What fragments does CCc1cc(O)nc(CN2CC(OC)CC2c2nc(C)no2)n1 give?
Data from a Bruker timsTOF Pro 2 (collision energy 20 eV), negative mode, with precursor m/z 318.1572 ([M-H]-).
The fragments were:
>30%:
137.072,202.099,234.125
5-30%:
176.083,318.158
<5%:
123.056,134.071,203.099
CCS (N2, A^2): 181.1
